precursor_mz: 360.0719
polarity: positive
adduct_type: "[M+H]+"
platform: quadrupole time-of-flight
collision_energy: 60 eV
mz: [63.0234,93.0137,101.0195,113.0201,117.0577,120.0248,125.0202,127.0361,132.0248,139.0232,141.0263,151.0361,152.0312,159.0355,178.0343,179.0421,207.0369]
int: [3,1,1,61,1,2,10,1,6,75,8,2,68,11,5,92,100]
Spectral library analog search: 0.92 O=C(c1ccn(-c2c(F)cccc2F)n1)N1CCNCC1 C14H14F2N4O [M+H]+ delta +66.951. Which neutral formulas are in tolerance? C10H10F5N5O4 (-1.9 ppm), C18H12ClF2N3O (+2.6 ppm), C18H15ClFN3S (-3.6 ppm), C14H19ClN3O2PS (+6.2 ppm); 120 CHNOPSFCl formulas within 10 ppm. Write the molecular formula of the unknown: C18H12ClF2N3O. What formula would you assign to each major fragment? 179.0421 C9H5F2N2+; 178.0343 C9H4F2N2+; 159.0355 C9H4FN2+; 113.0201 C6H3F2+. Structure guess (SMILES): O=C(c1ccn(-c2c(F)cccc2F)n1)N1CCc2c(Cl)cccc21. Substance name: 4-chloro-1-[1-(2,6-difluorophenyl)-1H-pyrazole-3-carbonyl]-2,3-dihydro-1H-indole.
